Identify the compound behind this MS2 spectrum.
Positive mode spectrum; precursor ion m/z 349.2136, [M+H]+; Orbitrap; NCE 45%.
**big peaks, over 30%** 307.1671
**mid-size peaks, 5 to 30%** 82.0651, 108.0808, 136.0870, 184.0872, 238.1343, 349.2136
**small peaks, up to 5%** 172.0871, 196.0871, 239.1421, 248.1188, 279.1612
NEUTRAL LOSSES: C3H6 (propene) to 307.1671
FORMULA: C20H24N6
GROUPS: aniline nitrogen; benzene ring; piperidine; pyrimidine
SMILES: CC(C)n1cnnc1C1CCN(c2ccnc(-c3ccccc3)n2)CC1
